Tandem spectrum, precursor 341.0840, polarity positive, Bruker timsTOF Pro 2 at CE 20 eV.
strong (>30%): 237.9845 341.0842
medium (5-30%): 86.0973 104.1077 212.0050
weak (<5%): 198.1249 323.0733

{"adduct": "[M+H]+", "neutral_mass": "340.0761", "precursor_ion": "C14H18ClN4O2S+", "fragments": "323.0733 C14H16ClN4OS+, 237.9845 C9H5ClN3OS+, 212.0050 C8H7ClN3S+, 104.1077 C5H14NO+, 86.0973 C5H12N+", "neutral_losses": "H2O (water) to 323.0733", "formula": "C14H17ClN4O2S", "rdbe": "8", "groups": "alcohol, urea, thiophene, pyrimidine, aryl chloride", "smiles": "CC(NC(=O)Nc1cnc(-c2ccc(Cl)s2)nc1)C(C)(C)O"}
